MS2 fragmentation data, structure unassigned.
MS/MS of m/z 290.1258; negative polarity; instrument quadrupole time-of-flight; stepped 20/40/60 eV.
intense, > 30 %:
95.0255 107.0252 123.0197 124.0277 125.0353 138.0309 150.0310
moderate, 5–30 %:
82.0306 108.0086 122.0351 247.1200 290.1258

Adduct [M-H]- -> M = 290.1258 + 1.0073 = 291.1331 Da
Exam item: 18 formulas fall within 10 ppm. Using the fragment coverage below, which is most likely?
C13H17N5O3 -0.2 ppm, 100%
C8H18ClN9O +2.7 ppm, 100%
C10H18FN5O4 -4.1 ppm, 89%
C11H22N3O4P -5.9 ppm, 89%
C11H16F3N5O +8.2 ppm, 100%
Candidate C13H17N5O3 preferred (-0.2 ppm, RDBE 8); candidates such as C8H18ClN9O achieve the same coverage only with more heteroatom kinds.
Assigned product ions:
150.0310 C6H4N3O2-, loss of C7H12N2O
138.0309 C5H4N3O2-, loss of C8H12N2O
125.0353 C5H5N2O2-, loss of C8H11N3O
123.0197 C5H3N2O2-, loss of C8H13N3O
95.0255 C4H3N2O-, loss of C9H13N3O2
Pretty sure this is 1-{[3-(3-methylbutyl)-1,2,4-oxadiazol-5-yl]methyl}-6-oxo-1,6-dihydropyridazine-3-carboxamide, C13H17N5O3, SMILES CC(C)CCc1noc(Cn2nc(C(N)=O)ccc2=O)n1.
